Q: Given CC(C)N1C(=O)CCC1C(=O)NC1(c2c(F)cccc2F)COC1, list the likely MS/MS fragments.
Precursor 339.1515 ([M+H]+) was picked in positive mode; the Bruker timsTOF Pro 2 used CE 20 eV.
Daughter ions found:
HIGH (>30%): 126.0919	214.0681	339.1522 | MID (5-30%): 84.0448	297.1051 | LOW (<5%): 141.0515	169.0465	171.1130
Collision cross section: 177.1
